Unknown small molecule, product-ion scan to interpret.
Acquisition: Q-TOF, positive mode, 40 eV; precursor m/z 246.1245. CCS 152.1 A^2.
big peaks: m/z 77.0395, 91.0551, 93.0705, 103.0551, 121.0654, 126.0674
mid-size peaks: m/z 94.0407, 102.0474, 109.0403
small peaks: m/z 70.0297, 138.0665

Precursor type [M+H]+; M(neutral) = 246.1245 - 1.0073 = 245.1172 Da.
Within 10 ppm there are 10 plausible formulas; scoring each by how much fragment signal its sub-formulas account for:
C10H16FN3O3 -1.4 ppm, 75%
C5H17ClFN7O +2.1 ppm, 35%
C13H15N3O2 +3.3 ppm, 100%
C11H20NO3P -3.5 ppm, 74%
C8H16ClN7 +6.7 ppm, 74%
Formula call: C13H15N3O2 | +3.3 ppm | RDBE 8
Peak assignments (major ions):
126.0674 C5H8N3O+, loss of C8H8O
121.0654 C8H9O+, loss of C5H7N3O
109.0403 C5H5N2O+, loss of C8H11NO
103.0551 C8H7+, loss of C5H9N3O2
93.0705 C7H9+, loss of C6H7N3O2
91.0551 C7H7+, loss of C6H9N3O2; benzyl/tropylium
77.0395 C6H5+, loss of C7H11N3O2; phenyl
Correct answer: COc1ccnc(NCCc2ccccc2O)n1 with formula C13H15N3O2
